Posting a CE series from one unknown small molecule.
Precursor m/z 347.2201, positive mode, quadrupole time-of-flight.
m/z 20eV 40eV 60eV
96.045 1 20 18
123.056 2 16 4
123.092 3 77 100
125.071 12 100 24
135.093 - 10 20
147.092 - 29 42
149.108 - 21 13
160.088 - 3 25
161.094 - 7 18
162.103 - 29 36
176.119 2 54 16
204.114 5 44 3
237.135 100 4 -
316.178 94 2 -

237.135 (C11H17N4O2+) is most intense at low collision energy but is overtaken by 123.092 (C7H11N2+) at high collision energy.
Q: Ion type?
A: [M+H]+
Q: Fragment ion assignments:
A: 316.178 C16H22N5O2+; 237.135 C11H17N4O2+; 204.114 C11H14N3O+; 176.119 C10H14N3+; 162.103 C9H12N3+; 160.088 C9H10N3+; 149.108 C9H13N2+; 147.092 C9H11N2+
Q: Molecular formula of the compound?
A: C17H26N6O2
Q: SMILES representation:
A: CCCc1noc(CNC2CC(=O)N(C)C2c2c(C)nn(C)c2C)n1
